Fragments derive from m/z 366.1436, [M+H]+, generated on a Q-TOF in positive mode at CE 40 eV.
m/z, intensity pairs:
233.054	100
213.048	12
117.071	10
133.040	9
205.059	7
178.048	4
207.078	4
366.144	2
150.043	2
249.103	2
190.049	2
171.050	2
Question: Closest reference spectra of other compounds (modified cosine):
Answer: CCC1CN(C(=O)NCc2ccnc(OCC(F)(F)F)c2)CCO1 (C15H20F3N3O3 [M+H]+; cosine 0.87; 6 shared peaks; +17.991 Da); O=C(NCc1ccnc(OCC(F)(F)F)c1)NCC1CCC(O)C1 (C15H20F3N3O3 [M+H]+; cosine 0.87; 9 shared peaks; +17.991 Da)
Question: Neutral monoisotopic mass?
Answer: 365.1351
Question: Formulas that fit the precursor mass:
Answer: C11H25ClFN3O7 (-0.5 ppm), C10H25F2N5O3S2 (-1.0 ppm), C18H18F3N3O2 (+3.3 ppm), C13H24F4NO4P (-4.3 ppm); 89 CHNOPSFCl formulas within 10 ppm
Question: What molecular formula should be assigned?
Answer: C18H18F3N3O2
Question: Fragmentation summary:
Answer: 233.054 C9H8F3N2O2+; 213.048 C9H7F2N2O2+; 205.059 C8H8F3N2O+; 178.048 C7H7F3NO+
Question: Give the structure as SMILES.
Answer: O=C(NCc1ccnc(OCC(F)(F)F)c1)NC1Cc2ccccc2C1
